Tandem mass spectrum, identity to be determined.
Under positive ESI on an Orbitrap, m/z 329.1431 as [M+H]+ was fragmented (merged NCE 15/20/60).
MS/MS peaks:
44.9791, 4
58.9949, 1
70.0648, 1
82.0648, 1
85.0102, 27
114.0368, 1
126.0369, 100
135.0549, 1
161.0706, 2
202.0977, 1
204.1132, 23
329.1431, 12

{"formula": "C17H20N4OS", "smiles": "Cc1nc(C)c(CN2CCN(c3nc4ccccc4o3)CC2)s1"}
